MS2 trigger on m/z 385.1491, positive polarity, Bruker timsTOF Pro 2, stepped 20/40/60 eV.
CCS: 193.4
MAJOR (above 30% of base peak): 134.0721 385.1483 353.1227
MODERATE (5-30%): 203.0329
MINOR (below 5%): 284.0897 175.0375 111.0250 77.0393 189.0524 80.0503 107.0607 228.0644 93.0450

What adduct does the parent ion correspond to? [M+H]+. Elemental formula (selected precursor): C17H20F3N4O3+. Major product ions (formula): 353.1227 C16H16F3N4O2+; 203.0329 C9H6F3O2+; 175.0375 C8H6F3O+. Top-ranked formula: C17H19F3N4O3. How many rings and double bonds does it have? 9. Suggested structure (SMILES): COCc1nc2n(n1)CC(NC(=O)c1cccc(OCC(F)(F)F)c1)CC2.
